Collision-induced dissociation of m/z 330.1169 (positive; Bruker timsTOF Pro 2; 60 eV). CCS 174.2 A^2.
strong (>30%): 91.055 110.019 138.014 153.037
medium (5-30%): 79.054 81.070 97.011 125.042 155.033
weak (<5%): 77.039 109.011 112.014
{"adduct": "[M+H]+", "neutral_mass": "329.1086", "formula": "C18H19NO3S", "smiles": "CCc1sc(C(=O)N2CCC(C(=O)O)c3ccccc32)cc1C", "name": "1-(5-ethyl-4-methylthiophene-2-carbonyl)-1,2,3,4-tetrahydroquinoline-4-carboxylic acid"}
